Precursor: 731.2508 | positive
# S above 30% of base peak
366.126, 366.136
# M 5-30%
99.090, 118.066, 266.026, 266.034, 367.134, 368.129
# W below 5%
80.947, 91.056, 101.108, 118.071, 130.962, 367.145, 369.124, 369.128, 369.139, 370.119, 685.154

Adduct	[2M+H]+
Neutral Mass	365.1232
Formula	C17H23N3O2S2
Fragments	118.066 C8H8N+; 99.090 C5H11N2+
Groups	tertiary amine; sulfonamide; benzene ring; piperazine; thiophene
Smiles	CN1CCN(Cc2ccc(CNS(=O)(=O)c3cccs3)cc2)CC1
Instrument	Bruker timsTOF Pro 2
Collision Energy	stepped 20/40/60 eV
